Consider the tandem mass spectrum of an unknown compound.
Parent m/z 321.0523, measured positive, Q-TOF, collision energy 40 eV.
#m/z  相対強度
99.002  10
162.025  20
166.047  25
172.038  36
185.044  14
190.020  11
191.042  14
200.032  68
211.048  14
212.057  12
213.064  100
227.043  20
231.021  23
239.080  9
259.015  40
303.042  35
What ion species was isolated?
[M+H]+
Annotated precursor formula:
C12H12F3N2O3S+
Elemental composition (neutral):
C12H11F3N2O3S
What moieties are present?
alcohol; benzene ring; imidazole; trifluoromethyl
SMILES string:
O=S(=O)(CCO)c1nccn1-c1ccc(C(F)(F)F)cc1
